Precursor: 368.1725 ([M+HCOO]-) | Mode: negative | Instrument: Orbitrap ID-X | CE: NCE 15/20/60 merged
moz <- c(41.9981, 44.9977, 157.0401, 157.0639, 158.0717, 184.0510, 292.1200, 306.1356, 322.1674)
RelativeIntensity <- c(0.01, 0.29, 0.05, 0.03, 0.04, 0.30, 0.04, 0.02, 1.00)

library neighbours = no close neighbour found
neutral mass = 323.1746
candidate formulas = C14H26FNO6 (-0.4 ppm), C18H29NS2 (+0.5 ppm), C18H21N5O (-1.0 ppm); 11 CHNOPSFCl formulas within 5 ppm
formula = C18H21N5O
fragments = 322.1674 C18H20N5O-; 292.1200 C16H14N5O-; 184.0510 C10H6N3O-; 158.0717 C9H8N3-
smiles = Cn1cc(C(=O)Nc2cccc(-c3cn[nH]c3)c2)c(C(C)(C)C)n1
